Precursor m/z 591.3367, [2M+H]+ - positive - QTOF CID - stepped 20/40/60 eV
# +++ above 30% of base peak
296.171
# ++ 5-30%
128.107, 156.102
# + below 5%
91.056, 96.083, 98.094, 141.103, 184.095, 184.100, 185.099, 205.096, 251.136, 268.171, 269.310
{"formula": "C13H21N5O3", "fragments": "296.171 C13H22N5O3+; 156.102 C8H14NO2+; 128.107 C7H14NO+; 96.083 C6H10N+", "smiles": "COC1CCCCN(CC(=O)NCc2cnnn2C)C1=O"}
